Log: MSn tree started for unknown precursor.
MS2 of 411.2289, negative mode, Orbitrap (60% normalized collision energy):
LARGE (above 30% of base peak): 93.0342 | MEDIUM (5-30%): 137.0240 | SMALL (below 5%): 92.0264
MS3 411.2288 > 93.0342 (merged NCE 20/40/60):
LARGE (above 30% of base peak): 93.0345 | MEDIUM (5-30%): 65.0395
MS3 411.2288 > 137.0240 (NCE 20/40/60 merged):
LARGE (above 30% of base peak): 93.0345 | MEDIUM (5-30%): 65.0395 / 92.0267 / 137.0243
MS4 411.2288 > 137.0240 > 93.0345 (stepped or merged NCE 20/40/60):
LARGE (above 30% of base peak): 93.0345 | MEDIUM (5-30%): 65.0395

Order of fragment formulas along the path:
C24H31N2O4- -(C18H26N2O3)-> C6H5O-
C24H31N2O4- -(C17H26N2O)-> C7H5O3- -(CO2)-> C6H5O-
Adduct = [M-H]-
Formula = C24H32N2O4
Class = Benzoic acids and derivatives
Smiles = C1CC(NC(=O)NC23CC4CC(CC(C4)C2)C3)CCC1Oc1ccc(C(=O)O)cc1
Name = trans-AUCB
